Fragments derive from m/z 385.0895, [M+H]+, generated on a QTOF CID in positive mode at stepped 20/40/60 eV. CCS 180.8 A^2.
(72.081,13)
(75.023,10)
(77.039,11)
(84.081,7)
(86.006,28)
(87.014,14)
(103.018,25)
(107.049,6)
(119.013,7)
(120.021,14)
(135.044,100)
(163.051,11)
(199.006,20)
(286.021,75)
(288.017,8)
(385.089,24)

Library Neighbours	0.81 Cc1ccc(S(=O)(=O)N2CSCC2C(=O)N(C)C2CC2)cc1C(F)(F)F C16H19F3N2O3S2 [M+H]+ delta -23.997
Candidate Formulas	C16H20N2O5S2 (+2.2 ppm), C11H22ClFO11 (-3.2 ppm), C12H20N2O10S (-4.3 ppm), C15H16N2O10 (+4.5 ppm); 191 CHNOPSFCl formulas within 10 ppm
Formula	C16H20N2O5S2
Fragments	286.021 C11H12NO4S2+, 199.006 C8H7O4S+, 135.044 C8H7O2+, 120.021 C7H4O2+, 103.018 C7H3O+, 87.014 C3H5NS+, 86.006 C3H4NS+, 72.081 C4H10N+
Diagnostic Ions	77.039 = phenyl
Smiles	COC(=O)c1cccc(S(=O)(=O)N2CSCC2C(=O)N(C)C2CC2)c1
